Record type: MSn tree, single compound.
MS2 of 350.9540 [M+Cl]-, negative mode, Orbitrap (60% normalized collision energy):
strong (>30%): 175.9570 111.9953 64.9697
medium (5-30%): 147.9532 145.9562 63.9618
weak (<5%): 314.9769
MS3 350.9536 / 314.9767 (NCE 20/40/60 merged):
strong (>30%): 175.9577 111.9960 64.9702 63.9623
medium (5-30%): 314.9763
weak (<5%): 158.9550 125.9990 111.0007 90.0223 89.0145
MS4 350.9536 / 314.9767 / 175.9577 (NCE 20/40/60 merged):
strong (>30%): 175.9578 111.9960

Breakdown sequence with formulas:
C12H10Cl3N2O2S-, minus ClH gives C12H9Cl2N2O2S-, minus C7H6ClN gives C5H3ClNO2S-
formula	C12H10Cl2N2O2S
smiles	O=S(=O)(NCc1ccc(Cl)cc1)c1ccc(Cl)nc1
